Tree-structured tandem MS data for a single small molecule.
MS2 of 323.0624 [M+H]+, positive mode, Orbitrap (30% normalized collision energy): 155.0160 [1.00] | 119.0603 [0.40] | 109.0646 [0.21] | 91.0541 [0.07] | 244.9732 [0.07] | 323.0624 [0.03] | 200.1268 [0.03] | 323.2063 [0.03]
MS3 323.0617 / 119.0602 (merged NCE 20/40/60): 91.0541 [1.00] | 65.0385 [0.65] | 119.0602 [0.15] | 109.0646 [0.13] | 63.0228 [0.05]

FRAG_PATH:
C15H16ClN2O2S+, minus C8H9ClO2S gives C7H7N2+
- Candidate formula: C15H15ClN2O2S
- Report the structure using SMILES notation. CN=C(NS(=O)(=O)c1ccc(C)cc1)c1ccc(Cl)cc1
- Compound: (E)-4-chloro-N-methyl-N'-tosylbenzimidamide
